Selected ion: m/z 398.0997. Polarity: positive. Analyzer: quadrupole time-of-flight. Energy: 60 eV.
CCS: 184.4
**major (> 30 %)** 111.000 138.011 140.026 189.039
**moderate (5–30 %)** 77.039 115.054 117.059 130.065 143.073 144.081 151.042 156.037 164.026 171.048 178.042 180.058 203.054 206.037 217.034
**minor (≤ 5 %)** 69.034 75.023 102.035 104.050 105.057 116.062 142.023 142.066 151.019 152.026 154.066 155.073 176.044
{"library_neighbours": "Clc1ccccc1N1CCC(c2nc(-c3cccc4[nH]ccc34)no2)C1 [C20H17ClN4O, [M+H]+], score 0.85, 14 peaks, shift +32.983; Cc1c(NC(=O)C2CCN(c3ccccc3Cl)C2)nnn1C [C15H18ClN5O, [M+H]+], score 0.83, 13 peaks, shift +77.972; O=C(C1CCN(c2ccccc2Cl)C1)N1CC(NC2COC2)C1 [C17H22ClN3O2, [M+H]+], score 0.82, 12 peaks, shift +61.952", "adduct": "[M+H]+", "neutral_mass": "397.0917", "formula": "C17H15ClF3N5O", "diagnostic_ions": "77.039 = phenyl", "groups": "aniline nitrogen; benzene ring; pyrrolidine; pyrazole; trifluoromethyl; aryl chloride", "smiles": "c1ccc(Cl)c(N2CCC(c3nc(-c4cn(C)nc4C(F)(F)F)no3)C2)c1"}
